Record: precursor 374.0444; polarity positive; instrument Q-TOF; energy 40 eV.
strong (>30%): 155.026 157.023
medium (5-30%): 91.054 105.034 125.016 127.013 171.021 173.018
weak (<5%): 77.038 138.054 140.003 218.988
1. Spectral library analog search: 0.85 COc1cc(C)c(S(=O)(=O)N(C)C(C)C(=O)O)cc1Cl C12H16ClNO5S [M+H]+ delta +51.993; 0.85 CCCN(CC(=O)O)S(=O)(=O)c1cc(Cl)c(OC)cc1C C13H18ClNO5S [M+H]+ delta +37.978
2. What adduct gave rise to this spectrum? [M+H]+
3. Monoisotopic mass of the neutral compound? 373.0362
4. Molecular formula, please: C13H15ClF3NO4S
5. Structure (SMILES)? COc1cc(C)c(S(=O)(=O)N2CCC(O)(C(F)(F)F)C2)cc1Cl
